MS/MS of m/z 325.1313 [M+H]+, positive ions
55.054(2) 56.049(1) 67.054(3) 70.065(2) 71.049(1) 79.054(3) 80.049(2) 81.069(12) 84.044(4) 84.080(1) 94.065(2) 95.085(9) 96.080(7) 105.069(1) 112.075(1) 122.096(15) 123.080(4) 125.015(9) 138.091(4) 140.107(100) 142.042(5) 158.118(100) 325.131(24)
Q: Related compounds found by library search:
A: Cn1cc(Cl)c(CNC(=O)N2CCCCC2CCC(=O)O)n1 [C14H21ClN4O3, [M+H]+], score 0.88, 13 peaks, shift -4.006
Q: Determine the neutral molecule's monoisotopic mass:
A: 324.1241
Q: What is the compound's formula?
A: C16H21ClN2O3
Q: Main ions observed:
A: 158.118 C8H16NO2+, 140.107 C8H14NO+, 122.096 C8H12N+
Q: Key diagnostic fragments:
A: 125.015 = chlorobenzyl
Q: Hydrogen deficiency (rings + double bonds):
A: 7
Q: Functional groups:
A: carboxylic acid; urea; benzene ring; piperidine; aryl chloride
Q: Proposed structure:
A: O=C(O)CCC1CCCCN1C(=O)NCc1cccc(Cl)c1
Q: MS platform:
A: Orbitrap ID-X
Q: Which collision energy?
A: NCE 15/20/60 merged
